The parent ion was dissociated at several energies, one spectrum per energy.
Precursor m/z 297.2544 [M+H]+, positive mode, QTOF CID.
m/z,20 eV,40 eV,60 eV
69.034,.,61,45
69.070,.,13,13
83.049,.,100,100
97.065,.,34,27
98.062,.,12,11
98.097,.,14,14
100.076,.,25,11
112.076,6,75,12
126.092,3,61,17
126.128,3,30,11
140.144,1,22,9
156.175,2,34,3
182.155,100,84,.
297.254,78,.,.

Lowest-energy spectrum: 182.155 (C11H20NO+) on top. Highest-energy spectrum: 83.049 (C5H7O+) on top.
Q: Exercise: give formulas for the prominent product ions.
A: 182.155 C11H20NO+; 156.175 C10H22N+; 140.144 C9H18N+; 126.128 C8H16N+; 126.092 C7H12NO+; 112.076 C6H10NO+; 100.076 C5H10NO+; 98.097 C6H12N+
Q: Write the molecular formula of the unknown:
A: C17H32N2O2
Q: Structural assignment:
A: CC1(C)CCN(C(=O)NC2CCOCC2C)CC(C)(C)C1
